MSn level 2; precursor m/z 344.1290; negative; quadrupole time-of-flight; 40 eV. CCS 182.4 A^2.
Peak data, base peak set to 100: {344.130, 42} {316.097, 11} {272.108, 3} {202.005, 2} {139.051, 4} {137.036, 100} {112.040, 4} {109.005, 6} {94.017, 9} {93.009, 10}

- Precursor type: [M-H]-
- State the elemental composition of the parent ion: C14H22N3O5S-
- Anyone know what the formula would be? C14H23N3O5S
- Double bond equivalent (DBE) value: 5
- Molecular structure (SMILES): CCOC(=O)c1cn[nH]c1S(=O)(=O)N1CCOC(C(C)(C)C)C1
